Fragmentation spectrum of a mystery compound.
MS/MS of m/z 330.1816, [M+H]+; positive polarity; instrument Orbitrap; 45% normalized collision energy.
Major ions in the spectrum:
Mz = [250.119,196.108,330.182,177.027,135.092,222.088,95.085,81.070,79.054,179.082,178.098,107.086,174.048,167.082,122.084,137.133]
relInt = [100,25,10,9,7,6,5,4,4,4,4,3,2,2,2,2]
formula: C18H23N3O3
smiles: Cn1cncc1C1CN(C(=O)C2CC3C=CC2CC3)CC1C(=O)O
